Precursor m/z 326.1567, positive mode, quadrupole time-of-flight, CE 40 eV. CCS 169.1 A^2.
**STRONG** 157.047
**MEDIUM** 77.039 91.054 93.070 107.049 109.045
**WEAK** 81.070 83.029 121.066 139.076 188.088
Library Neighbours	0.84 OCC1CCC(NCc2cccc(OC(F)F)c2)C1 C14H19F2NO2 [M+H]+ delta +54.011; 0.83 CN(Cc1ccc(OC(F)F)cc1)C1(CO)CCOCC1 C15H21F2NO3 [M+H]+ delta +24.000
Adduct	[M+H]+
Candidate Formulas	C10H21F2N7OS (-0.7 ppm), C17H21F2NO3 (+1.5 ppm), C7H19F4N7O3 (+2.7 ppm), C20H20FNO2 (+5.0 ppm); 33 CHNOPSFCl formulas within 10 ppm
Formula	C17H21F2NO3
Fragments	157.047 C8H7F2O+; 109.045 C7H6F+; 91.054 C7H7+
Smiles	CN(Cc1cccc(OC(F)F)c1)C(=O)C1CC12CCOCC2
